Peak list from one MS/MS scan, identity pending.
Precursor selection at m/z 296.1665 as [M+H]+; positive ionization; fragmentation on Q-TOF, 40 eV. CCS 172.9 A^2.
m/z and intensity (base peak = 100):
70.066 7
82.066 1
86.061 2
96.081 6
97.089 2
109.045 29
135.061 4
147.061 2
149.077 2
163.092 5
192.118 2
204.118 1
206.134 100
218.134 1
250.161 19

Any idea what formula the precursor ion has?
C16H23FNO3+
Losses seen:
CH2O2 (formic acid (or H2O + CO)) to 250.161
Which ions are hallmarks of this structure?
109.045 = fluorobenzyl
Molecular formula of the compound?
C16H22FNO3
Substructure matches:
carboxylic acid; alcohol; tertiary amine; benzene ring; piperidine; aryl fluoride
Propose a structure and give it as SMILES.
CC(O)(CN1CCC(Cc2ccc(F)cc2)CC1)C(=O)O
